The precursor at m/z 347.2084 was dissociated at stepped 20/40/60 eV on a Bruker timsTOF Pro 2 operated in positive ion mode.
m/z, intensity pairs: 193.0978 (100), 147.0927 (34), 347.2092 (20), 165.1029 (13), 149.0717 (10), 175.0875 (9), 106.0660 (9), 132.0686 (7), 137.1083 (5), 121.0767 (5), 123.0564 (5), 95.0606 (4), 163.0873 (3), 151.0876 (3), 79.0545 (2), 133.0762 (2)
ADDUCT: [M+H]+
NEUTRAL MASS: 346.2005
FRAGMENTS: 193.0978 C10H13N2O2+, 165.1029 C9H13N2O+, 147.0927 C9H11N2+
FORMULA: C18H26N4O3
RDBE: 8
GROUPS: amide; lactam; piperidine; pyrazole
SMILES: CN1CC2C(CCCN2C(=O)c2cn(C)nc2C2CCOCC2)C1=O
